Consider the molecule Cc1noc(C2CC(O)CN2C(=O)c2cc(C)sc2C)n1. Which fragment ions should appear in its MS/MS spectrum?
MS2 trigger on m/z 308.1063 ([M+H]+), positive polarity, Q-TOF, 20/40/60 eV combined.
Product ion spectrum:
S [>30%] | 139.0220 [C7H7OS+]
M [5-30%] | 111.0268 [C6H7S+] 141.0191
W [<5%] | 67.0544 77.0386 78.0462
Collision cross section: 168.6
